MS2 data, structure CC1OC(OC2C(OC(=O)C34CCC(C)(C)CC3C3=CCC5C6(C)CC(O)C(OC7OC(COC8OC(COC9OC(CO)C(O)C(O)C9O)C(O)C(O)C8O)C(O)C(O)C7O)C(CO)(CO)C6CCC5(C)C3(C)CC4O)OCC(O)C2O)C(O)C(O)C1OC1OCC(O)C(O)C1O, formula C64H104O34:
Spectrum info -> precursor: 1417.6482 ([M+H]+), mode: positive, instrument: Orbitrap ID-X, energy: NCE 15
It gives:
273.0958/23
279.1080/26 (C11H19O8+)
295.1032/34 (C11H19O9+)
309.1196/35 (C12H21O9+)
325.1143/26 (C12H21O10+)
485.3274/32
503.3374/48
521.3484/100
653.3861/20
667.4040/29
683.3989/29
